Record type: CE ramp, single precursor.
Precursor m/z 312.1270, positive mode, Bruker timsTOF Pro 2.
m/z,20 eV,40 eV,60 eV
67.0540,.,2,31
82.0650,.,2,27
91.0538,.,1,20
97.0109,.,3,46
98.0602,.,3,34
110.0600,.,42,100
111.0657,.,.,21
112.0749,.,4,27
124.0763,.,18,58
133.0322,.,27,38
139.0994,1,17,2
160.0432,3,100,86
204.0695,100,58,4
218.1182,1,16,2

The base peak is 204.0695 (C8H14NO3S+) when the collision energy is low and 110.0600 (C6H8NO+) when it is high.
1. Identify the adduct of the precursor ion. [M+H]+
2. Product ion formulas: 218.1182 C13H16NO2+; 204.0695 C8H14NO3S+; 160.0432 C6H10NO2S+; 139.0994 C8H13NO+; 133.0322 C5H9O2S+; 124.0763 C7H10NO+; 112.0749 C6H10NO+; 110.0600 C6H8NO+
3. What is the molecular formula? C15H21NO4S
4. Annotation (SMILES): Cc1cccc(OCCNC(=O)CC2CCS(=O)(=O)C2)c1
